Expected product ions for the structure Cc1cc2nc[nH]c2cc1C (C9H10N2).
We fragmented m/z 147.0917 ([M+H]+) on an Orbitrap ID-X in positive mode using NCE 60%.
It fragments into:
MAJOR, > 30 %: 147.092 [C9H11N2+], 132.068 [C8H8N2+], 131.060 [C8H7N2+] | MODERATE, 5–30 %: 145.076, 120.081, 104.049, 93.070, 91.054, 77.038 [C6H5+]
